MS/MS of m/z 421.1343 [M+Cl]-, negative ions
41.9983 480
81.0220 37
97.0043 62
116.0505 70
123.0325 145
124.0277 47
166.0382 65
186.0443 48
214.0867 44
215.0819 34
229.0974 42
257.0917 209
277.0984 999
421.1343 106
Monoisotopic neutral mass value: 386.1642. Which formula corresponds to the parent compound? C21H23FN2O4. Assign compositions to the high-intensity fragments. 277.0984 C17H13N2O2-; 229.0974 C13H13N2O2-; 215.0819 C12H11N2O2-; 214.0867 C13H12NO2-; 186.0443 C7H7FN2O3-; 166.0382 C7H6N2O3-; 116.0505 C8H6N-; 41.9983 CNO-. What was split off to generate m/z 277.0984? C4H10ClFO2. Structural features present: amide; ketone; carbamate; benzene ring. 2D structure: CC(NC(=O)C(Cc1ccccc1)NC(=O)OCc1ccccc1)C(=O)CF. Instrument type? Orbitrap ID-X, MSn scans merged into one pseudo-MS2. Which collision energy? NCE 15/20/40/60 merged.
